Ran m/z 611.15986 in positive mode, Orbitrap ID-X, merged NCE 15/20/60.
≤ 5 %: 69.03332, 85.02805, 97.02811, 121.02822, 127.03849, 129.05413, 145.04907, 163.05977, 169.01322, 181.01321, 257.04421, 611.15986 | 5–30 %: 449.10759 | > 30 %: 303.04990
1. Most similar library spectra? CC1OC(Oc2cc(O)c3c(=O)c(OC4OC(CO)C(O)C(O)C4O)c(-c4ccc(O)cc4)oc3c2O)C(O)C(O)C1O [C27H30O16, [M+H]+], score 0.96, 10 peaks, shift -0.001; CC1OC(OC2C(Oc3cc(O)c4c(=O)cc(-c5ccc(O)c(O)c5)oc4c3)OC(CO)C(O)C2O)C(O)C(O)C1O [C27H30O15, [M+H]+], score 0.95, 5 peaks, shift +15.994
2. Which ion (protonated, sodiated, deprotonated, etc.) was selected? [M+H]+
3. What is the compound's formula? C27H30O16
4. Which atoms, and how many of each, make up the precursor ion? C27H31O16+
5. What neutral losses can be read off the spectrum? C6H10O5 (an anhydrohexose) to 449.10759
6. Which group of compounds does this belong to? Phenylpropanoids and polyketides > Flavonoids
7. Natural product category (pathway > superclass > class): Shikimates and Phenylpropanoids / Flavonoids
8. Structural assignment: CC1OC(Oc2cc(O)c3c(=O)c(O)c(-c4ccc(O)cc4)oc3c2O)C(O)C(OC2OC(CO)C(O)C(O)C2O)C1O
9. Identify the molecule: Rhodiosin
10. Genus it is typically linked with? Rhodiola
